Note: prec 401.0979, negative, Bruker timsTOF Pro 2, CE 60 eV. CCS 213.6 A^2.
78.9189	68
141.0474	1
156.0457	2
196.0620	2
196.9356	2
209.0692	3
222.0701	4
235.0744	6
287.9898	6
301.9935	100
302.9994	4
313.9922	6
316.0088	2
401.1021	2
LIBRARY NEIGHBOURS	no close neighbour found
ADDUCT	[M-H]-
NEUTRAL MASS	402.1055
FORMULA	C19H23BrN4O
FRAGMENTS	313.9922 C14H9BrN3O-, 301.9935 C13H9BrN3O-, 287.9898 C13H9BrN2O-, 235.0744 C14H9N3O-, 78.9189 Br-
SMILES	CC(C)N1CCN(c2ccc(C(=O)Nc3cncc(Br)c3)cc2)CC1
NAME	N-(5-bromopyridin-3-yl)-4-[4-(propan-2-yl)piperazin-1-yl]benzamide
